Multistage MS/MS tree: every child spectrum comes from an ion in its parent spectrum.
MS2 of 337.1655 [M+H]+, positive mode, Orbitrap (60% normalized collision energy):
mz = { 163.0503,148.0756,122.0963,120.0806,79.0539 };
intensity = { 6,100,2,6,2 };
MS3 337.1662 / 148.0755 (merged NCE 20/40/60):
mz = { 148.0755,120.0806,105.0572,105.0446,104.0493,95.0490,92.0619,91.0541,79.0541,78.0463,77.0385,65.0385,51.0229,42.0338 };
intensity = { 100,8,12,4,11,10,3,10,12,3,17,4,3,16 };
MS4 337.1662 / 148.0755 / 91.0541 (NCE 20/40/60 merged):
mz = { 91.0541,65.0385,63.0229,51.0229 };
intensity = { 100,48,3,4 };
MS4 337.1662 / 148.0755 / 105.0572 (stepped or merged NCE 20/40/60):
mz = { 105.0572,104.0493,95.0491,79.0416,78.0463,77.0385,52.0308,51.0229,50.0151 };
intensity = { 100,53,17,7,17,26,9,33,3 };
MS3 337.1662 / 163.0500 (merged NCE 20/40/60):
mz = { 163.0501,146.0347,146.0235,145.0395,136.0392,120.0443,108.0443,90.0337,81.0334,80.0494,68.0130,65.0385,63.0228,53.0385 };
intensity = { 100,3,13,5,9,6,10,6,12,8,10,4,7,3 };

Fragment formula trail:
C19H21N4O2+, minus C10H11N3O gives C9H10NO+, minus C2H3NO gives C7H7+
C19H21N4O2+, minus C10H11N3O gives C9H10NO+, minus C2H3O gives C7H7N+
Formula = C19H20N4O2
Smiles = c1cc2c(=O)n(CC)cnc2cc1NC(=O)c1ccc(N(C)C)cc1
